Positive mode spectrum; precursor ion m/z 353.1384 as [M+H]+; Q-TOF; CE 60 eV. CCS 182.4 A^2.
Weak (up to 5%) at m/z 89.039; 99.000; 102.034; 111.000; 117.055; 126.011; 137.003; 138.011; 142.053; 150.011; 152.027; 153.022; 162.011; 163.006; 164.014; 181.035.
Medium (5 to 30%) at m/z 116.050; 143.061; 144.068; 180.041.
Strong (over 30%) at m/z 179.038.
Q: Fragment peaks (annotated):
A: 179.038 C9H8ClN2+; 144.068 C9H8N2+; 143.061 C9H7N2+; 116.050 C8H6N+
Q: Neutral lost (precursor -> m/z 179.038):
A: C7H14N2O3
Q: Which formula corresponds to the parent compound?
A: C16H21ClN4O3
Q: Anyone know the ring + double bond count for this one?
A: 8
Q: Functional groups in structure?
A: methoxy, urea, benzene ring, morpholine, imidazole, aryl chloride
Q: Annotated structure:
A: COCC1CN(C(=O)NCc2nc3cccc(Cl)c3n2C)CCO1
